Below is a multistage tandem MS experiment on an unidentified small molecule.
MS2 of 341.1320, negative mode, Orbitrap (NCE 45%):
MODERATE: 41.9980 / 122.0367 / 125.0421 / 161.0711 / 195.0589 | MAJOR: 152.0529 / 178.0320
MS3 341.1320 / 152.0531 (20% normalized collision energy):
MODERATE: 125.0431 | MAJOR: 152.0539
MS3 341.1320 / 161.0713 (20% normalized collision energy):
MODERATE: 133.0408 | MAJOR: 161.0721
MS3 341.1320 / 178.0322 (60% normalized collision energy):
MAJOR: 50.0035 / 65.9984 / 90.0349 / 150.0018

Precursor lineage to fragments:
C19H21N2O2S-, minus C11H11NO2 gives C8H10NS-
C19H21N2O2S-, minus C10H13NO gives C9H8NOS-
Question: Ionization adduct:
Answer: [M-H]-
Question: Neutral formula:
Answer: C19H22N2O2S
Question: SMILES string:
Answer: CCC(C(=O)Nc1sc2c(c1C(N)=O)CCCC2)c1ccccc1
